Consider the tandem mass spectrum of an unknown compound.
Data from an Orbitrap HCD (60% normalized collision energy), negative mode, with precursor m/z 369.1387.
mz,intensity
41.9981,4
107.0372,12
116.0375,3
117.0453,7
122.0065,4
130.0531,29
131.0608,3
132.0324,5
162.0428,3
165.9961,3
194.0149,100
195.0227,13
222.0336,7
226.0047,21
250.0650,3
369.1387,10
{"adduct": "[M-H]-", "neutral_mass": "370.1463", "precursor_ion": "C19H21N4O2S-", "fragments": "195.0227 C8H7N2O2S-; 194.0149 C8H6N2O2S-; 130.0531 C8H6N2-", "formula": "C19H22N4O2S", "rdbe": "11", "groups": "tertiary amine; aniline nitrogen; sulfonamide; benzene ring; piperazine", "smiles": "Cc1ccccc1N1CCN(CC2=NS(=O)(=O)c3ccccc3N2)CC1", "name": "3-{[4-(2-methylphenyl)piperazin-1-yl]methyl}-2H-1lambda6,2,4-benzothiadiazine-1,1-dione"}
